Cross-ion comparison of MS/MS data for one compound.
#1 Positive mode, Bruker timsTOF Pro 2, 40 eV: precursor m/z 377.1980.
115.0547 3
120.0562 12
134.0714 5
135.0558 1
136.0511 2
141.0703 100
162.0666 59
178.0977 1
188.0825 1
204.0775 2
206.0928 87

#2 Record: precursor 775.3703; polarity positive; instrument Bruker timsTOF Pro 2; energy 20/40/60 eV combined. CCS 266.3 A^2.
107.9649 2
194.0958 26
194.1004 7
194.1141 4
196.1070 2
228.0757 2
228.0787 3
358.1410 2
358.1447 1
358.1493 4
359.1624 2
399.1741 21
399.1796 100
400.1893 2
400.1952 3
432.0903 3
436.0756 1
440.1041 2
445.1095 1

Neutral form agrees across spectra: 376.1907 from 377.1980 as [M+H]+; 376.1905 from 775.3703 as [2M+Na]+.
Anyone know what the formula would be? C22H24N4O2
Annotate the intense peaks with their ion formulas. from the [M+H]+ precursor, 206.0928 C10H12N3O2+; 162.0666 C8H8N3O+; 141.0703 C11H9+; 134.0714 C7H8N3+; 120.0562 C6H6N3+
Suggested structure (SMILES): CN(Cc1cccc2ccccc12)C(=O)Nc1cccnc1N1CCOCC1
Identified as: 3-methyl-1-[2-(morpholin-4-yl)pyridin-3-yl]-3-[(naphthalen-1-yl)methyl]urea
